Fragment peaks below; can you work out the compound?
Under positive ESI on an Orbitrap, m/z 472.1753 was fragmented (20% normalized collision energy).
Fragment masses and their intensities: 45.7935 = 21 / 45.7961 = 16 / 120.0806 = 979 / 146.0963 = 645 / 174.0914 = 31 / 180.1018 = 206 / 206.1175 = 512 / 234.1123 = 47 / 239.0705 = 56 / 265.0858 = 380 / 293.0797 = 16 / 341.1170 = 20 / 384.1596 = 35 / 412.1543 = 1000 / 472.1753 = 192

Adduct [M+H]+ -> M = 472.1753 - 1.0073 = 471.1680 Da
We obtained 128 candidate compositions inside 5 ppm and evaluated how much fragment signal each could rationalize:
C26H27F2NO3S +0.1 ppm, 98%
C28H25NO6 -0.3 ppm, 99%
C16H25F4N7O3S +1.0 ppm, 98%
C14H28ClFN9O4P +1.2 ppm, 98%
C23H26ClN5O4 +1.5 ppm, 99%
Tie-break: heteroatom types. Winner C28H25NO6 (-0.3 ppm, RDBE 17); runner-up C23H26ClN5O4 needs more element kinds.
Reading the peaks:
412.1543 C26H22NO4+, loss of C2H4O2
384.1596 C25H22NO3+, loss of C3H4O3
265.0858 C17H13O3+, loss of C11H13NO3
239.0705 C15H11O3+, loss of C13H15NO3
234.1123 C13H16NO3+, loss of C15H10O3
206.1175 C12H16NO2+, loss of C16H10O4
180.1018 C10H14NO2+, loss of C18H12O4
146.0963 C10H12N+, loss of C18H14O6
120.0806 C8H10N+, loss of C20H16O6; phenylalanine immonium
Bond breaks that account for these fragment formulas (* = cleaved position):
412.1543 *C(Cc1ccccc1)NC(=O)C(C)Oc1ccc2c(-c3ccccc3)cc(=O)oc2c1
265.0858 *C(C)Oc1ccc2c(-c3ccccc3)cc(=O)oc2c1
239.0705 *Oc1ccc2c(-c3ccccc3)cc(=O)oc2c1
234.1123 *C(C)C(=O)NC(Cc1ccccc1)C(=O)OC
Answer: EiM07-19709; C28H25NO6; COC(=O)C(Cc1ccccc1)NC(=O)C(C)Oc1ccc2c(-c3ccccc3)cc(=O)oc2c1
Assigned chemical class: Phenylpropanoids and polyketides > Neoflavonoids
